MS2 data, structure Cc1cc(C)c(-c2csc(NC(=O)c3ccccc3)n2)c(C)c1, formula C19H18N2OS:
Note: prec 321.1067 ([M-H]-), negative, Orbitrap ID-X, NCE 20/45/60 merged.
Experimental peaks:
Large (>30%):
145.0403, 321.1053
Medium (5-30%):
216.0721
Small (<5%):
41.9981, 201.0485
